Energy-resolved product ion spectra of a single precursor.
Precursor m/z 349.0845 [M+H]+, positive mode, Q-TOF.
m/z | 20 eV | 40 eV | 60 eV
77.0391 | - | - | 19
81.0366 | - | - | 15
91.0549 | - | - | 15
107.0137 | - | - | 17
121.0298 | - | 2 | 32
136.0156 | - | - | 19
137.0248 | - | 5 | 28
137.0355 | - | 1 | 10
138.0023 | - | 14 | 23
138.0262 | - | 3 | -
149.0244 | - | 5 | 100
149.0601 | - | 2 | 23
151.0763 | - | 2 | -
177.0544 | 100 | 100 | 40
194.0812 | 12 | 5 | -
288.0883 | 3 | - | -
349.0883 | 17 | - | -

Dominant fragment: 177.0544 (C10H9O3+) at low energy, 149.0244 (C8H5O3+) at high energy.
1. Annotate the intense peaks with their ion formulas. 194.0812 C10H12NO3+, 177.0544 C10H9O3+, 149.0601 C9H9O2+, 149.0244 C8H5O3+, 138.0023 C6H4NOS+, 137.0248 C7H5O3+, 136.0156 C7H4O3+, 121.0298 C7H5O2+
2. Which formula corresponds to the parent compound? C16H16N2O5S
3. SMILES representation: O=C(NCCc1nc(C(=O)O)cs1)c1ccc2c(c1)OCCCO2
